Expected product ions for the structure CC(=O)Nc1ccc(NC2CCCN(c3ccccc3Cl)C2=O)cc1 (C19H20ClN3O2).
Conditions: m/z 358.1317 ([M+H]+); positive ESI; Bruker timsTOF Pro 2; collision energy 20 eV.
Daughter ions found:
150.079 [11],
180.058 [68] (C10H11ClN+),
189.103 [2] (C11H13N2O+),
203.118 [100] (C12H15N2O+),
231.113 [9] (C13H15N2O2+),
330.137 [7] (C18H21ClN3O+),
340.122 [8] (C19H19ClN3O+),
358.132 [36] (C19H21ClN3O2+)
